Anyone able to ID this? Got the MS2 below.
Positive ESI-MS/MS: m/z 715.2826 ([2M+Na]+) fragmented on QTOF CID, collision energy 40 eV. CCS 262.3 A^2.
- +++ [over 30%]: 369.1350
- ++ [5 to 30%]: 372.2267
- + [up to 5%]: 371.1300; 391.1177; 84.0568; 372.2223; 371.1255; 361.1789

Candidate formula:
C17H22N4O2S
Report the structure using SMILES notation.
CC(NC(=O)c1cccs1)C(=O)Nc1ccnn1C1CCCCC1
